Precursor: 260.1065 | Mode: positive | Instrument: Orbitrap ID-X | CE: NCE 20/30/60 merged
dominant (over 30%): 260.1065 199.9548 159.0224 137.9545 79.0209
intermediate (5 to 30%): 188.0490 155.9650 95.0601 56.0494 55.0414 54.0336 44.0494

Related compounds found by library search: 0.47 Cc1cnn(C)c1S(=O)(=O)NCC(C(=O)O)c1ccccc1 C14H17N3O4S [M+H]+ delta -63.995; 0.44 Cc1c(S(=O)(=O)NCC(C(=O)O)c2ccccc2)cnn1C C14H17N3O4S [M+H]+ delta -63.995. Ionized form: [M+H]+. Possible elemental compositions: C10H17N3O3S (+0.6 ppm), C18H13NO (-1.9 ppm), C7H15F2N3O5 (+4.8 ppm); 12 CHNOPSFCl formulas within 5 ppm. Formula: C10H17N3O3S. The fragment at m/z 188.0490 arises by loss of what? C4H8O. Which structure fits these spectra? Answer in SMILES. N1(S(=O)(=O)c2c(C)cnn2C)CC(OCC)C1.
